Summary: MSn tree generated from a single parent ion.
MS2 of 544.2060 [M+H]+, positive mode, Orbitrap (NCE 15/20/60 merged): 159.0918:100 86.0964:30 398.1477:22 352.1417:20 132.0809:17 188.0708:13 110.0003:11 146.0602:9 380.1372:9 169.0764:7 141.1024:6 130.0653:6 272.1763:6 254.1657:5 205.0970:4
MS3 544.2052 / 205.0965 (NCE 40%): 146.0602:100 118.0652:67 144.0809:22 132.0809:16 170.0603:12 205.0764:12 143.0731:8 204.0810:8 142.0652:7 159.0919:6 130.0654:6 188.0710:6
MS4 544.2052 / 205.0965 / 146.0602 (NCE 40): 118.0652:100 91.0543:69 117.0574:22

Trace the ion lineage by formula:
C23H35N3O10P+, minus C12H22NO8P gives C11H13N2O2+, minus C2H5NO gives C9H8NO+
Suggest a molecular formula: C23H34N3O10P. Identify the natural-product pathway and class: Amino acids and Peptides; Small peptides; Dipeptides. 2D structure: CC(C)CC(NP(=O)(O)OC1OC(C)C(O)C(O)C1O)C(=O)NC(Cc1c[nH]c2ccccc12)C(=O)O. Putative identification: phosphoramidon.
